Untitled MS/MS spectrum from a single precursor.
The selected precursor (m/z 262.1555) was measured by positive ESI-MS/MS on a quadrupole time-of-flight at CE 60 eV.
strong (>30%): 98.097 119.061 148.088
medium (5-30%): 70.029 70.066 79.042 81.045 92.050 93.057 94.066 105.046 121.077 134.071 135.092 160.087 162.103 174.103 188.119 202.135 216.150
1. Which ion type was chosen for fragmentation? [M+H]+
2. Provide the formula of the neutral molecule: C14H19N3O2
3. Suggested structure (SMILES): OC(=O)C1(C)CCCN(c2ccnc(C3CC3)n2)C1
